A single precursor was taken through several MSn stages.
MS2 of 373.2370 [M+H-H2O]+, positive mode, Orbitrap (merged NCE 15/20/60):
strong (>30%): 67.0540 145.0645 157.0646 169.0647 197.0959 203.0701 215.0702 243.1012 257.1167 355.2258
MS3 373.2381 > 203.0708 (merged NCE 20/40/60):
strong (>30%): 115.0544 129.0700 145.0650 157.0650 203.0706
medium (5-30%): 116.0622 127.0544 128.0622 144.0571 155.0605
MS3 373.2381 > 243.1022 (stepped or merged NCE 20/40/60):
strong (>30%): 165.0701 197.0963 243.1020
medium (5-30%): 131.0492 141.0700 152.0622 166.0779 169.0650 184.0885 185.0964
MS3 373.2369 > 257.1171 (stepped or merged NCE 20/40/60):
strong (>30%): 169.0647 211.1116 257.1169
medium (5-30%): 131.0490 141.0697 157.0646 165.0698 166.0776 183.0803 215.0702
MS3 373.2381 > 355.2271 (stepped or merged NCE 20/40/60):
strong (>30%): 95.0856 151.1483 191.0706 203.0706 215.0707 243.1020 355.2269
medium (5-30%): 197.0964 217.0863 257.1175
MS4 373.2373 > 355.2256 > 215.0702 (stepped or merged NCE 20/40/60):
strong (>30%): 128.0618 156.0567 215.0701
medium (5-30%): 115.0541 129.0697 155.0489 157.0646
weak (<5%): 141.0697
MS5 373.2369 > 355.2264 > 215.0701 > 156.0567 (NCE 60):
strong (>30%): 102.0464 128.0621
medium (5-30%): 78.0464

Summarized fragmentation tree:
C23H33O4+ -(C11H22O)-> C12H11O3+
C23H33O4+ -(C8H18O)-> C15H15O3+
C23H33O4+ -(C7H16O)-> C16H17O3+
C23H33O4+ -(H2O)-> C23H31O3+ -(C10H20)-> C13H11O3+ -(C2H3O2)-> C11H8O+
{"formula": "C23H34O5", "name": "Treprostinil", "smiles": "CCCCCC(O)CCC1C(O)CC2Cc3c(cccc3OCC(=O)O)CC21"}
